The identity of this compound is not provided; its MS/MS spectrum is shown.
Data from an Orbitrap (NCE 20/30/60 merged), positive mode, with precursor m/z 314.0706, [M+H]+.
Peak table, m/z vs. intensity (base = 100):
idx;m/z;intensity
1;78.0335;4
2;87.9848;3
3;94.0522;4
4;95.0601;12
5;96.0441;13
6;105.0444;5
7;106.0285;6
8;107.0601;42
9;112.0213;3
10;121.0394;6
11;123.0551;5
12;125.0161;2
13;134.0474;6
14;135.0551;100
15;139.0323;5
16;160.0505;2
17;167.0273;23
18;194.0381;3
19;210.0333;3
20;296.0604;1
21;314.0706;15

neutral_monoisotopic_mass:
313.0633
Precursor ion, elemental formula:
C14H12N5O2S+
Which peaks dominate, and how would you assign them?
167.0273 C7H7N2OS+; 135.0551 C7H7N2O+; 134.0474 C7H6N2O+; 107.0601 C6H7N2+; 95.0601 C5H7N2+
Write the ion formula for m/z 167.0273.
C7H7N2OS+
What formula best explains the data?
C14H11N5O2S
Proposed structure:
O=C(CSc1nnc(-c2cccnc2)o1)Nc1ccccn1
